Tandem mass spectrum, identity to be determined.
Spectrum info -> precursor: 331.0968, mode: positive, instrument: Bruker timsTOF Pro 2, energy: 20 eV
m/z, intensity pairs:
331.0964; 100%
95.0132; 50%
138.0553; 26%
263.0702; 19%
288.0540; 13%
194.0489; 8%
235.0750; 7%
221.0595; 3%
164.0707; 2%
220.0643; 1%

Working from [M+H]+: M = 331.0968 - 1.0073 = 330.0895 Da.
At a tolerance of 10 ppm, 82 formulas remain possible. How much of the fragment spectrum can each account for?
C14H14N6O2S -1.1 ppm, 100%
C9H15ClN10S +1.5 ppm, 100%
C11H12F2N6O4 +2.2 ppm, 100%
C13H18N2O6S +2.9 ppm, 100%
C16H15ClN4O2 +3.5 ppm, 100%
Peak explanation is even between C16H15ClN4O2 and C14H14N6O2S. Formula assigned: C16H15ClN4O2 (+3.5 ppm, RDBE 11).
Product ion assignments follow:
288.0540 C14H11ClN3O2+, loss of C2H5N
263.0702 C12H12ClN4O+, loss of C4H4O
194.0489 C9H9ClN3+, loss of C7H7NO2
138.0553 C7H8NO2+, loss of C9H8ClN3
95.0132 C5H3O2+, loss of C11H13ClN4
Fragments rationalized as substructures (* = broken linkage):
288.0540 *c1c(Cl)cnc(N2CCN(C(=O)c3ccco3)CC2)c1*
263.0702 *C(=O)N1CCN(c2ncc(Cl)c(C)c2C#N)CC1
95.0132 *C(=O)c1ccco1
Solution: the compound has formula C16H15ClN4O2 and SMILES Cc1c(Cl)cnc(N2CCN(C(=O)c3ccco3)CC2)c1C#N.
